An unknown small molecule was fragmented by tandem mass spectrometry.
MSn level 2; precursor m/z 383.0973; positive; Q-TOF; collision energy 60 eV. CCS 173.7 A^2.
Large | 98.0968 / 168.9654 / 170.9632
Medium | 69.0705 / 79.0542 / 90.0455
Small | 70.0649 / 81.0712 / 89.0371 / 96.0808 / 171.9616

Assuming [M+H]+, subtracting the adduct gives 383.0973 - 1.0073 = 382.0900 Da for the neutral.
Allowing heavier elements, C17H23BrN2O3 fits at +2.1 ppm (RDBE 7).
How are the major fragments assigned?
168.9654 C7H6Br+, loss of C10H18N2O3
98.0968 C6H12N+, loss of C11H12BrNO3
90.0455 C7H6+, loss of C10H18BrN2O3
89.0371 C7H5+, loss of C10H19BrN2O3
79.0542 C6H7+, loss of C11H17BrN2O3
69.0705 C5H9+, loss of C12H15BrN2O3
Thus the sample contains 2-({1-[2-(2-bromophenyl)acetyl]azepan-4-yl}(methyl)amino)acetic acid (C17H23BrN2O3), drawn as CN(CC(=O)O)C1CCCN(C(=O)Cc2ccccc2Br)CC1.
